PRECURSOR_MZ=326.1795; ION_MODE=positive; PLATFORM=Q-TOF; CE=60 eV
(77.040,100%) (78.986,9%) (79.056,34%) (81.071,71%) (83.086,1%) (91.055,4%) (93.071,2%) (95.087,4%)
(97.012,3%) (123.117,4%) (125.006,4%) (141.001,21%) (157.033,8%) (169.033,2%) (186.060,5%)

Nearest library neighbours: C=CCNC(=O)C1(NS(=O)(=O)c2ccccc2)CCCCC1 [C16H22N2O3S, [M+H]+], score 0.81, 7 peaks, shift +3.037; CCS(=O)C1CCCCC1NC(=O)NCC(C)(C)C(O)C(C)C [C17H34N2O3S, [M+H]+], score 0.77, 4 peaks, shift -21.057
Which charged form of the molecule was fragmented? [M+H]+
Which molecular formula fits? C17H27NO3S
Which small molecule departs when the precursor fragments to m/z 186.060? C9H16O
Diagnostic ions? 77.040 = phenyl
What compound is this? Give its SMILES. CC(CO)(NCCS(=O)(=O)c1ccccc1)C1CCCCC1
What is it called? 2-{[2-(benzenesulfonyl)ethyl]amino}-2-cyclohexylpropan-1-ol
